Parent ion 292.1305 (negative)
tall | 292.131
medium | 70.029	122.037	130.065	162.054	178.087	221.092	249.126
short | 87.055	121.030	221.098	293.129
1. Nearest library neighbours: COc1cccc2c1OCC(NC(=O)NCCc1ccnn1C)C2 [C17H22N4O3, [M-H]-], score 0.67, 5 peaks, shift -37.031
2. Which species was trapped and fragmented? [M-H]-
3. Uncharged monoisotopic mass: 293.1376
4. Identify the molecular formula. C14H19N3O4
5. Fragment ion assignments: 178.087 C10H12NO2-; 122.037 C5H4N3O-; 70.029 C3H4NO-
6. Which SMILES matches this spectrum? COc1cccc2c1OCC(NC(=O)NCCC(N)=O)C2
7. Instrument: Bruker timsTOF Pro 2
8. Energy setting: stepped 20/40/60 eV
9. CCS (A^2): 165.0
